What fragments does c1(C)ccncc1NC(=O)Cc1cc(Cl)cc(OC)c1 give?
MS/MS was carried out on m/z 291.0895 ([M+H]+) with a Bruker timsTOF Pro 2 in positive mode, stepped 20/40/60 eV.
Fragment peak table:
m/z (Th)|I (%)
67.0416|2
80.0494|7
82.0651|7
91.0542|3
92.0494|8
107.0606|22
109.0763|53
110.0601|4
125.0155|3
135.0558|91
155.0263|8
291.0902|100
CCS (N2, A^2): 169.1
